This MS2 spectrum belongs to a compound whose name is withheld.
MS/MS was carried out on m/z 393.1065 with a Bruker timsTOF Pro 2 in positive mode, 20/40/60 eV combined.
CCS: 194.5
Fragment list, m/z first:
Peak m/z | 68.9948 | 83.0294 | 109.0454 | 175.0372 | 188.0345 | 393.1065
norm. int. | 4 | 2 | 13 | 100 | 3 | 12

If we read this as [M+H]+, the neutral should be 393.1065 - 1.0073 = 392.0992 Da.
A 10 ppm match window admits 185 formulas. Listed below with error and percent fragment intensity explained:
C16H16F4N2O5 -0.8 ppm, 100%
C20H11F3N6 -1.3 ppm, 100%
C19H15F3N2O4 +2.1 ppm, 100%
The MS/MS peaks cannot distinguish C19H15F3N2O4 from C20H11F3N6. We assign C19H15F3N2O4 (+2.1 ppm error, RDBE 12).
My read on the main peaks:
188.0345 C10H6NO3+, loss of C9H10F3NO
175.0372 C8H6F3O+, loss of C11H10N2O3
68.9948 CF3+, loss of C18H16N2O4
The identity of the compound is CN(Cc1ccc(OC(F)(F)F)cc1)C(=O)c1ccc2c(c1)C(=O)N(C)C2=O, formula C19H15F3N2O4.
